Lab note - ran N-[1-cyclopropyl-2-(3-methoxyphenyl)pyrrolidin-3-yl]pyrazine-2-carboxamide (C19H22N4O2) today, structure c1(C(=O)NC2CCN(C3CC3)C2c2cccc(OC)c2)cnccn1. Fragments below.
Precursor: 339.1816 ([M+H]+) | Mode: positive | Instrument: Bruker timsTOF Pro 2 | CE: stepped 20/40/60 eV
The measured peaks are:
# ABUNDANT
216.139; 339.182
# LESS ABUNDANT
70.065; 79.029; 121.065; 144.057; 159.080; 252.113
Collision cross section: 184.4
